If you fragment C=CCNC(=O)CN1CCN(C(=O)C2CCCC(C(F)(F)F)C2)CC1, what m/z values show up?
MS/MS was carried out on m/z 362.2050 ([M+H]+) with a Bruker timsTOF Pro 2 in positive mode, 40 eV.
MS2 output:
277.1532 33
248.1267 9
222.1109 14
184.1451 21
151.0734 28
131.0673 56
111.0611 19
109.0455 4
99.0924 100
97.0768 2
91.0548 2
84.0689 2
70.0661 4
